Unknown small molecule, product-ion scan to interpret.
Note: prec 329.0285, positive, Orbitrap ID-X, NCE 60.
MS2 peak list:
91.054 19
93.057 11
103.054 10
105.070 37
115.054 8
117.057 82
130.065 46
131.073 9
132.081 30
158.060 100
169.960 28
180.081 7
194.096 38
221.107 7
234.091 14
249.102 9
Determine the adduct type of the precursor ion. [M+H]+. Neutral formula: C16H13BrN2O. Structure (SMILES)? Cc1ccc(C2C=NN(c3ccc(Br)cc3)C2=O)cc1.
